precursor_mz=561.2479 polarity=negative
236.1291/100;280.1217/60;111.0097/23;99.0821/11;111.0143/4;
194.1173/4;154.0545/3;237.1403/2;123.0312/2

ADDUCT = [2M-H]-
NEUTRAL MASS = 281.1263
FORMULA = C14H19NO5
RDBE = 6
SMILES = CC(C)CC1COCCN1C(=O)c1ccc(C(=O)O)o1
INSTRUMENT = Bruker timsTOF Pro 2
COLLISION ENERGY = stepped 20/40/60 eV
CCS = 229.7
